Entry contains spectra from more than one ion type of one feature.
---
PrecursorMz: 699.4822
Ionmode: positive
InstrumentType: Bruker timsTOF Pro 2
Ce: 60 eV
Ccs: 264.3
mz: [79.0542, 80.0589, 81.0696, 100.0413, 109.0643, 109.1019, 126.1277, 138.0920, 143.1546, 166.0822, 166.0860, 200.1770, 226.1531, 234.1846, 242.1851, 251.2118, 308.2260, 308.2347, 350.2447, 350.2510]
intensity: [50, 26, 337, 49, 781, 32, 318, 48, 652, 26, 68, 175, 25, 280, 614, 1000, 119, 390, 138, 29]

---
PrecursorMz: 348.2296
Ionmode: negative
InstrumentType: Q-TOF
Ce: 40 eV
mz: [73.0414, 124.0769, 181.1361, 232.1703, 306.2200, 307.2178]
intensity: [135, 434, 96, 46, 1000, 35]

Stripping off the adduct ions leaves 349.2375 from 699.4822 as [2M+H]+, 349.2369 from 348.2296 as [M-H]-.
Which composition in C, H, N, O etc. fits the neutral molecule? C19H31N3O3
Major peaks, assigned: from the [2M+H]+ precursor, 308.2347 C17H30N3O2+, 251.2118 C15H27N2O+, 143.1546 C8H19N2+, 109.0643 C7H9O+, 81.0696 C6H9+
Best-matching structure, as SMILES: CC(=O)NCC(=O)NCC1CCC(CNC(=O)C2CC23CCC3)CC1
